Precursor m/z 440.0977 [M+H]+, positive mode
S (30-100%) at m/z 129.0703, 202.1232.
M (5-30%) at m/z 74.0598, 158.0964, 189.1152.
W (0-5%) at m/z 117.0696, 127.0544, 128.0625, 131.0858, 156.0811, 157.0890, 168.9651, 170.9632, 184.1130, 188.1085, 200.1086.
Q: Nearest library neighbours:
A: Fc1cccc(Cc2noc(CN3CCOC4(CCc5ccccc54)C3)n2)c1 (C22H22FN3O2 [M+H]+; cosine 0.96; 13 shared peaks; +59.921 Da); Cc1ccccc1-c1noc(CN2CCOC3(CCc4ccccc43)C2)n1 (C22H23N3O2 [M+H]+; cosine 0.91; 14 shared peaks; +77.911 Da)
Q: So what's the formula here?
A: C22H22BrN3O2
Q: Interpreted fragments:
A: 202.1232 C13H16NO+, 189.1152 C12H15NO+, 158.0964 C11H12N+, 129.0703 C10H9+, 74.0598 C3H8NO+
Q: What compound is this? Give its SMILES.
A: C1CN(Cc2nc(Cc3cccc(Br)c3)no2)CC2(CCc3ccccc32)O1
Q: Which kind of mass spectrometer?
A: Bruker timsTOF Pro 2
Q: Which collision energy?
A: 40 eV
Q: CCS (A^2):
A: 192.7
